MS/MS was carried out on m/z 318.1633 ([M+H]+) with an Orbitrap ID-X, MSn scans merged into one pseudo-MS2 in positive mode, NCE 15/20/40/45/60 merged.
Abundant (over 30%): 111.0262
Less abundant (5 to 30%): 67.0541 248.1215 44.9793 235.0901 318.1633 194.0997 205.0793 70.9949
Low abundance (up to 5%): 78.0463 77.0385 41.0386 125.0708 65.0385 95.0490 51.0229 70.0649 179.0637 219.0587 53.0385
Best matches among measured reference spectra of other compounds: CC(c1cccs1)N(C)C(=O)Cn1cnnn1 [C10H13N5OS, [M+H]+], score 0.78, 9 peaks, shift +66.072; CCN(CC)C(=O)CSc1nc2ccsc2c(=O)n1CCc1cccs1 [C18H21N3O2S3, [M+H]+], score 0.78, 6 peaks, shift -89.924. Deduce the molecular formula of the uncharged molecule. C17H23N3OS. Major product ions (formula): 248.1215 C13H18N3S+, 111.0262 C6H7S+, 67.0541 C5H7+. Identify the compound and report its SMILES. c1cc(C)c(CN2CCC(Oc3ncc(CC)cn3)CC2)s1. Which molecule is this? 5-ethyl-2-({1-[(3-methylthiophen-2-yl)methyl]piperidin-4-yl}oxy)pyrimidine.
